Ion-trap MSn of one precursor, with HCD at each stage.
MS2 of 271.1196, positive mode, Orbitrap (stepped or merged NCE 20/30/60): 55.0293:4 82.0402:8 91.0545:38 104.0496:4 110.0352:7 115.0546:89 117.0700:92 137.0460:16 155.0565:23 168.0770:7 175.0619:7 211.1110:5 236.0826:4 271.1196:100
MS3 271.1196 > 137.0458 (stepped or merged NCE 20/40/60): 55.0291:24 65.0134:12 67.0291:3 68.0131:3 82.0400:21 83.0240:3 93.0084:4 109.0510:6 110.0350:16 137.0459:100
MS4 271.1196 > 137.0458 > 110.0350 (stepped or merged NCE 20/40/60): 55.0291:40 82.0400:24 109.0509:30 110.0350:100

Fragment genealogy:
C14H15N4O2+ -(C9H10O)-> C5H5N4O+ -(CHN)-> C4H4N3O+
Q: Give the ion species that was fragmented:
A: [M+H]+
Q: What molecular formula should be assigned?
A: C14H14N4O2
Q: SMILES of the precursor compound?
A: c1cccc(C2(Nc3ncc(C(=O)NO)cn3)CC2)c1
